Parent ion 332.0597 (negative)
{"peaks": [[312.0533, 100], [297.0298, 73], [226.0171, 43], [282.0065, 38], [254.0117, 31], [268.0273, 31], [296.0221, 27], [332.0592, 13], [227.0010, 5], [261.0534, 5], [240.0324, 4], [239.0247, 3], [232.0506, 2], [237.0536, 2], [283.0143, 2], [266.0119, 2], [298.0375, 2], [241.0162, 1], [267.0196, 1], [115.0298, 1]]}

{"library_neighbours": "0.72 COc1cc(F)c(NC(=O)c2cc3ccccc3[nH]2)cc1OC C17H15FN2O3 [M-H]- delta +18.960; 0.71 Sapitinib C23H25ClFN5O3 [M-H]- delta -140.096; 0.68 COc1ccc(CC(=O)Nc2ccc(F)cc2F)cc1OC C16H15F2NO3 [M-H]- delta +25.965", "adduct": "[M-H]-", "formula": "C16H13ClFN3O2", "fragments": "312.0533 C16H11ClN3O2-, 297.0298 C15H8ClN3O2-, 296.0221 C15H7ClN3O2-, 282.0065 C14H5ClN3O2-, 268.0273 C14H7ClN3O-", "class": "Organoheterocyclic compounds > Diazanaphthalenes > Benzodiazines", "smiles": "COc1cc2ncnc(Nc3ccc(Cl)cc3F)c2cc1OC", "instrument": "Orbitrap ID-X", "collision_energy": "stepped or merged NCE 20/30/60"}
